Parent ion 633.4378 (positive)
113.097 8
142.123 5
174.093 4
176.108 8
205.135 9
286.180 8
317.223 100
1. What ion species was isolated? [2M+H]+
2. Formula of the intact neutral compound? C19H28N2O2
3. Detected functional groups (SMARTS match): lactam; secondary amine; benzene ring
4. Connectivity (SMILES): CC(NCC1CC(=O)N(C)C1c1ccccc1)C1CCOCC1
5. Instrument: Bruker timsTOF Pro 2
6. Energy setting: 20/40/60 eV combined
7. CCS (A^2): 255.8
